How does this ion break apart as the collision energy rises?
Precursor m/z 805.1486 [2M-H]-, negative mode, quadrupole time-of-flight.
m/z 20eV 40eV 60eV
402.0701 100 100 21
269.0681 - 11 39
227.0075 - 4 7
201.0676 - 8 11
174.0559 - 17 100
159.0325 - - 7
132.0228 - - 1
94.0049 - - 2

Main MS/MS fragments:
402.0701 C17H16N5O3S2-
Molecular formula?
C17H17N5O3S2
Best-matching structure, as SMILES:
CCCSc1nnc(NC(=O)c2nn(-c3ccc(OC)cc3)ccc2=O)s1
